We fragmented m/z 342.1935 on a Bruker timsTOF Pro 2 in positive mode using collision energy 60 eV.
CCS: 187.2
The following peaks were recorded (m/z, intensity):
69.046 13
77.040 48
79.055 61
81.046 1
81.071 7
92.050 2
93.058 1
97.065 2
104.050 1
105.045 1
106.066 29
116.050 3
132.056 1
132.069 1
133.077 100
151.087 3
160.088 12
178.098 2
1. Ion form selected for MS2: [M+H]+
2. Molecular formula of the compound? C18H23N5O2
3. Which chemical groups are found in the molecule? amide; alcohol; pyrazole
4. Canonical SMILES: O=C(NC1CC(Cn2cccn2)CC1O)c1cnc2c(n1)CCCC2
5. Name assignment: rac-N-[(1R,2R)-2-hydroxy-4-[(1H-pyrazol-1-yl)methyl]cyclopentyl]-5,6,7,8-tetrahydroquinoxaline-2-carboxamide
